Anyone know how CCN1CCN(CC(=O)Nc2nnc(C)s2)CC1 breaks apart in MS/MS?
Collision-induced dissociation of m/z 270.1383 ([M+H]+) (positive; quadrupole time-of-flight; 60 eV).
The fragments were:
S (over 30%)	84.082 / 98.085
M (5 to 30%)	70.066 / 83.062 / 97.077 / 112.101 / 127.123
W (up to 5%)	82.066 / 111.092 / 126.115
CCS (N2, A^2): 162.2
